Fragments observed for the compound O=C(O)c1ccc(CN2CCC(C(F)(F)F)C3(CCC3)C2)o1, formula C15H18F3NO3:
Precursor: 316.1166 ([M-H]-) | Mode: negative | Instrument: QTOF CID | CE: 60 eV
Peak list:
- 184.0762	100.0 [C12H10NO-]
- 182.0610	35.1
- 175.0560	35.5
- 168.0450	35.5
- 156.0820	37.1 [C11H10N-]
- 156.0453	56.0
- 144.0457	32.7 [C9H6NO-]
- 140.0501	35.8
- 128.0497	44.1
- 124.0559	43.5
- 116.0506	52.3 [C8H6N-]
- 108.0453	31.4 [C6H6NO-]
